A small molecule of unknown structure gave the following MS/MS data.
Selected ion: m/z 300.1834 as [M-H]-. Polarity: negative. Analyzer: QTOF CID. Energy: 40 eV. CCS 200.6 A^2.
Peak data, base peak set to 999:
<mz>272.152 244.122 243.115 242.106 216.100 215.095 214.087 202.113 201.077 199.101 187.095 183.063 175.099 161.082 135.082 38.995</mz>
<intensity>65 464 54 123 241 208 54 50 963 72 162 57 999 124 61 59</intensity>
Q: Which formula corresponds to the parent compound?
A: C16H23N5O
Q: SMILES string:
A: CCN(CC(=O)Nc1ccc2nnc(C(C)C)n2c1)C1CC1
